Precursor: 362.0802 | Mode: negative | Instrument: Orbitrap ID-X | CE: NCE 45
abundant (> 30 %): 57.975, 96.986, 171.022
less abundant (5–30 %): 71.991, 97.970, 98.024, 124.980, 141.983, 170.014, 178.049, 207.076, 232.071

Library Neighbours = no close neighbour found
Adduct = [M-H]-
Candidate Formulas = C16H20ClF2NO2S (+0.9 ppm), C19H14ClN5O (-3.3 ppm), C16H17N3O5S (-3.9 ppm), C15H23FNO2PS2 (-4.7 ppm); 55 CHNOPSFCl formulas within 5 ppm
Formula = C16H17N3O5S
Fragments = 207.076 C10H11N2O3-; 178.049 C9H8NO3-; 171.022 C6H7N2O2S-; 124.980 C4HN2OS-; 98.024 C4H4NO2-; 97.970 C3NOS-; 96.986 C3HN2S-
Smiles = CCOC(=O)c1csc(NC(=O)C2CC(=O)N(Cc3ccco3)C2)n1
